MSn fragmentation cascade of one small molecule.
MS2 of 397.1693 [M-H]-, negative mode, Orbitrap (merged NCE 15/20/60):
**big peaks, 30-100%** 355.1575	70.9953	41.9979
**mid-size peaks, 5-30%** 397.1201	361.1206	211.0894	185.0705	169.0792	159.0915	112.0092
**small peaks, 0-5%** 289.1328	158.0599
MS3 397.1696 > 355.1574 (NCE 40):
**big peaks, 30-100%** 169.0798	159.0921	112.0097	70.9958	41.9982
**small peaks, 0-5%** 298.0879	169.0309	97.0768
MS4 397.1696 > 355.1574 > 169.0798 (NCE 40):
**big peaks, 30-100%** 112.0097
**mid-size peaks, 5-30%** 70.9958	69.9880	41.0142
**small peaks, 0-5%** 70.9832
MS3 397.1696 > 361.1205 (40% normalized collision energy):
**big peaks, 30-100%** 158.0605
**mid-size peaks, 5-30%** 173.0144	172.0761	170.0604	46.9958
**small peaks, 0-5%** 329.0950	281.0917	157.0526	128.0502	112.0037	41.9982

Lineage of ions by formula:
C21H25N4O2S- -(C2H2O)-> C19H23N4OS- -(C11H10N2O)-> C8H13N2S-
{"formula": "C21H26N4O2S", "class": "Indoles and derivatives / Indoles", "smiles": "CC(=O)N(CC(C)C)c1nc(C)c(C(=O)NCCc2c[nH]c3ccccc23)s1"}
